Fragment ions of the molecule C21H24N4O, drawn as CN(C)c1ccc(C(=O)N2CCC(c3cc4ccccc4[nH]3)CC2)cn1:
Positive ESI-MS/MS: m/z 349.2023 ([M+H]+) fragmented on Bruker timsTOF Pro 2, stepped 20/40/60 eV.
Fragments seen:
mz,intensity,formula
78.0341,2,C5H4N+
80.0497,4,C5H6N+
94.0655,11,C6H8N+
108.0446,2,C6H6NO+
121.0765,5,C7H9N2+
135.0557,7,C7H7N2O+
149.0714,100,C8H9N2O+
151.0866,14,C8H11N2O+
349.2033,84,C21H25N4O+
CCS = 177.8
